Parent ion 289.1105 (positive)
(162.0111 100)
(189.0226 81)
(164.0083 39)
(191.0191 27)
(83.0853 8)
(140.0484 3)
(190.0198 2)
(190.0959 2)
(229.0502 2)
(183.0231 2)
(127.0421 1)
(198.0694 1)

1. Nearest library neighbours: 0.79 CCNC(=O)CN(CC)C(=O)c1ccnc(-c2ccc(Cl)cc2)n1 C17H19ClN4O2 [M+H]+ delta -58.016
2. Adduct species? [M+H-H2O]+
3. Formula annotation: C16H19ClN2O2
4. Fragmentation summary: 189.0226 C10H6ClN2+; 162.0111 C9H5ClN+; 83.0853 C6H11+
5. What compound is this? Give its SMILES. CC(C)CC(CO)NC(=O)c1cc(Cl)c2ccccc2n1
6. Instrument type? Bruker timsTOF Pro 2
7. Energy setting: 40 eV
8. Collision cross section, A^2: 166.4
